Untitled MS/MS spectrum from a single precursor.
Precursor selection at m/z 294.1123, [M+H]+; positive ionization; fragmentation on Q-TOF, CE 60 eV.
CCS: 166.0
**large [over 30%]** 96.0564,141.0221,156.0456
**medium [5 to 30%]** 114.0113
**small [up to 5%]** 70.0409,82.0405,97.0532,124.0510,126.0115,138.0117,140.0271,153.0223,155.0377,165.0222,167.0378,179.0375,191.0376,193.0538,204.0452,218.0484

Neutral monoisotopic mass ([M+H]+): 294.1123 - 1.0073 = 293.1050 Da
A 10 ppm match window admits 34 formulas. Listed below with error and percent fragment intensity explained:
C8H13F2N7O3 +0.8 ppm, 100%
C13H16ClN5O +2.3 ppm, 100%
C14H11N7O +8.6 ppm, 100%
On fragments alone C13H16ClN5O and C14H11N7O are a draw. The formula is C13H16ClN5O (+2.3 ppm, RDBE 8).
Diagnostic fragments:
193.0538 C10H10ClN2+, loss of C3H7N3O
165.0222 C8H6ClN2+, loss of C5H11N3O
156.0456 C10H6NO+, loss of C3H11ClN4
124.0510 C5H6N3O+, loss of C8H11ClN2
96.0564 C4H6N3+, loss of C9H11ClN2O
Explained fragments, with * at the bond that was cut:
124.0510 *C(=O)CCc1nnc[nH]1
96.0564 *CCc1nnc[nH]1
Output: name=N-[5-chloro-2-(dimethylamino)phenyl]-3-(4H-1,2,4-triazol-3-yl)propanamide; formula=C13H16ClN5O; smiles=CN(C)c1ccc(Cl)cc1NC(=O)CCc1nnc[nH]1
